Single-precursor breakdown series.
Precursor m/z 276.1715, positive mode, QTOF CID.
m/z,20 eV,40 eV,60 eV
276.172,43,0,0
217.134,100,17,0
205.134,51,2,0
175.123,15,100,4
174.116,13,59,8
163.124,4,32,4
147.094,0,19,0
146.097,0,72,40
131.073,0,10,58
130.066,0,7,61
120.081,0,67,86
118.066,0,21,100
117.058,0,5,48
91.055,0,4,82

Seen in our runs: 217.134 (C13H17N2O+) tops the low-energy scan, 118.066 (C8H8N+) tops the high-energy scan.
ADDUCT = [M+H]+
FORMULA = C15H21N3O2
SMILES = CC(=O)NCc1ccccc1N1CCN(C(C)=O)CC1
